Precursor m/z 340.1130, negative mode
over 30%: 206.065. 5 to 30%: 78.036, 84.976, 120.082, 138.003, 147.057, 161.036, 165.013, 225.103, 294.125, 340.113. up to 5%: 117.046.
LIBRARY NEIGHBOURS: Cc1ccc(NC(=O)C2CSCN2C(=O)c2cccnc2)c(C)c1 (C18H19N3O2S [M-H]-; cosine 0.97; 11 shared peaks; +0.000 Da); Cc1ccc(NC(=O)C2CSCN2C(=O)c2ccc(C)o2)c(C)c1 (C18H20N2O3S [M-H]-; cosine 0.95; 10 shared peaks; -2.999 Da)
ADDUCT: [M-H]-
NEUTRAL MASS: 341.1198
FORMULA: C18H19N3O2S
FRAGMENTS: 206.065 C11H12NOS-; 120.082 C8H10N-; 84.976 C3HOS-
RDBE: 11
SMILES: Cc1ccc(NC(=O)C2CSCN2C(=O)c2cccnc2)cc1C
INSTRUMENT: Bruker timsTOF Pro 2
COLLISION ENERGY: stepped 20/40/60 eV
CCS: 185.3
